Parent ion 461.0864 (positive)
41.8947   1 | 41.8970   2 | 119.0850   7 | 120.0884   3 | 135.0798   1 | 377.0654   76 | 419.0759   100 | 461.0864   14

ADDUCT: [M+H]+
CANDIDATE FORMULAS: C25H16O9 (-0.7 ppm), C11H26Cl2N4O9S (-1.4 ppm), C15H17FN6O8S (-4.6 ppm); 212 CHNOPSFCl formulas within 5 ppm
FORMULA: C25H16O9
FRAGMENTS: 419.0759 C23H15O8+, 377.0654 C21H13O7+
CLASS: Organoheterocyclic compounds > Benzopyrans > 1-benzopyrans
SMILES: CC(=O)Oc1ccc2c(c1)Oc1cc(OC(C)=O)ccc1C21OC(=O)c2ccc(C(=O)O)cc21
NAME: 6-Carboxyfluorescein diacetate
INSTRUMENT: Orbitrap ID-X
COLLISION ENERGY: NCE 20%
